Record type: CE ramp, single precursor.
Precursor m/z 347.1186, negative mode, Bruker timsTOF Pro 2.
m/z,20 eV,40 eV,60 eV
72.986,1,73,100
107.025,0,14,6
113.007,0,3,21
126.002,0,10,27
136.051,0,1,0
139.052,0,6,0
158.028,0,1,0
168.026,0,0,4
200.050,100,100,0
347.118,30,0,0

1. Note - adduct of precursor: [M-H]-
2. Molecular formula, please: C16H20N4O3S
3. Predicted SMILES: COC(=O)CCCc1nnc(NC(=O)NCc2ccc(C)cc2)s1
